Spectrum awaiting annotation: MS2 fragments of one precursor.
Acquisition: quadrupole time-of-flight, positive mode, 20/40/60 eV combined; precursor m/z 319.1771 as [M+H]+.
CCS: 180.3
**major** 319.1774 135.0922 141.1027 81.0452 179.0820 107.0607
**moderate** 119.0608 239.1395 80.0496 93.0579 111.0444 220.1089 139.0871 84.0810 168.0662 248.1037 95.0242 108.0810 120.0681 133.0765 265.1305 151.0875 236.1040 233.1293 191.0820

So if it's [M+H]+, the molecule itself is 319.1771 - 1.0073 = 318.1698 Da.
Against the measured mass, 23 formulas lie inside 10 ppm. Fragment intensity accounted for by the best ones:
C9H22N10OS -0.2 ppm, 74%
C16H22N4O3 +2.0 ppm, 98%
C10H23N8O2P +5.2 ppm, 85%
C9H19FN10O2 +6.8 ppm, 88%
Highest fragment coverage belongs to C16H22N4O3, which deviates by +2.0 ppm and has RDBE 8.
Reading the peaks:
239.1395 C12H19N2O3+, loss of C4H4N2
179.0820 C9H11N2O2+, loss of C7H12N2O
141.1027 C7H13N2O+, loss of C9H10N2O2
135.0922 C8H11N2+, loss of C8H12N2O3
119.0608 C7H7N2+, loss of C9H16N2O3
107.0607 C6H7N2+, loss of C10H16N2O3
81.0452 C4H5N2+, loss of C12H18N2O3
Matched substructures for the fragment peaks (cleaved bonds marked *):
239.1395 *OCCCC(*)C(=O)N1CC(=O)N(CC2CC2)C1
179.0820 *C(=O)C1CCCOC1c1cn[nH]c1
141.1027 *N1CC(=O)N(CC2CC2)C1
81.0452 *C(*)c1cn[nH]c1
Verdict: O=C1CN(C(=O)C2CCCOC2c2cn[nH]c2)CN1CC1CC1 (formula C16H22N4O3).
